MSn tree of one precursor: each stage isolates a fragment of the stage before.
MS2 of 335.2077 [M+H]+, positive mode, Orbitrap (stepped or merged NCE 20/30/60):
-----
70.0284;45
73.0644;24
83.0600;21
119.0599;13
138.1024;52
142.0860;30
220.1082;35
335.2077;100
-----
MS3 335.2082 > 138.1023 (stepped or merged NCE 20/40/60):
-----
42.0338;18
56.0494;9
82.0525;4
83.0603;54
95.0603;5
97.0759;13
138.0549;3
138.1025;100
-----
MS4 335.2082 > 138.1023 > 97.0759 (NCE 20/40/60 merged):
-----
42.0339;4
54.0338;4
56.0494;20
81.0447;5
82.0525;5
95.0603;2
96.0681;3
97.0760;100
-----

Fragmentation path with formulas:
C17H27N4O3+ -(C10H15NO3)-> C7H12N3+ -(C2H3N)-> C5H9N2+
formula	C17H26N4O3
name	(4S,5S)-4-(2,2-dimethylmorpholine-4-carbonyl)-1-ethyl-5-(1-methyl-1H-imidazol-2-yl)pyrrolidin-2-one
smiles	CCN1C(=O)CC(C(=O)N2CCOC(C)(C)C2)C1c1nccn1C
